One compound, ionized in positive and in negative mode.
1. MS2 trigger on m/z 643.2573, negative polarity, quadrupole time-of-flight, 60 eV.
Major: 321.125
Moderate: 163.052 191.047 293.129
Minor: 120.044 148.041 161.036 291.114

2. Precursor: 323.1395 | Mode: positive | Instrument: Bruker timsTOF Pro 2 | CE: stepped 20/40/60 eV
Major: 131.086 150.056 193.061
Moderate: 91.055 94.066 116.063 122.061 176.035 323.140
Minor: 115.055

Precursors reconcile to 322.1323 from 643.2573 as [2M-H]-; 322.1322 from 323.1395 as [M+H]+.
Q: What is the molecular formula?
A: C19H18N2O3
Q: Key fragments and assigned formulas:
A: from the [2M-H]- precursor, 321.125 C19H17N2O3-, 293.129 C18H17N2O2-, 191.047 C9H7N2O3-, 163.052 C8H7N2O2-, 148.041 C8H6NO2-
Q: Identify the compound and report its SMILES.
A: CC1(NC(=O)c2ccc3c(c2)NC(=O)CO3)Cc2ccccc2C1
